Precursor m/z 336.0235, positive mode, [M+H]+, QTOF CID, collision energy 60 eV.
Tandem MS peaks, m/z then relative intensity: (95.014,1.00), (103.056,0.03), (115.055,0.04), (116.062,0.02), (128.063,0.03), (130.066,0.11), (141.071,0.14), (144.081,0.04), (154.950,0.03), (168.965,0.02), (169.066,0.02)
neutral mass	335.0157
precursor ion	C15H15BrNO3+
fragments	130.066 C9H8N+, 115.055 C9H7+, 95.014 C5H3O2+
formula	C15H14BrNO3
rdbe	9
groups	amide; benzene ring; morpholine; furan; aryl bromide
smiles	O=C(c1ccco1)N1CCOC(c2ccccc2Br)C1
